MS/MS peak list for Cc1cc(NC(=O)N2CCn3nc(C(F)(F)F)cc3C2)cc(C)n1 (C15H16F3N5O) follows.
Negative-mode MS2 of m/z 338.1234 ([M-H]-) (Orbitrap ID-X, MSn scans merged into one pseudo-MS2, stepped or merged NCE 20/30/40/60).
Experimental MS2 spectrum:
148.025 = 999; 190.060 = 998; 65.014 = 220; 338.123 = 157; 135.018 = 142; 149.033 = 124; 121.077 = 87; 100.013 = 73; 180.016 = 56; 81.015 = 55; 160.013 = 30
